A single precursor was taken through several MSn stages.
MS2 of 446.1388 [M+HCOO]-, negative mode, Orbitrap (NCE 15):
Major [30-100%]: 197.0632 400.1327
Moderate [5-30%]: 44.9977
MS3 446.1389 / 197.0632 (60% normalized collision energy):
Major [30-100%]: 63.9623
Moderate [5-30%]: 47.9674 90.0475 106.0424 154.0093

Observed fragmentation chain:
C21H24N3O6S-, minus C11H11N3O4 gives C10H13O2S-
Question: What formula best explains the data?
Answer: C20H23N3O4S
Question: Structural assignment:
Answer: O=C(Cc1ccc(S(=O)(=O)C(C)C)cc1)NCc1ccc(-c2ccnn2C)o1
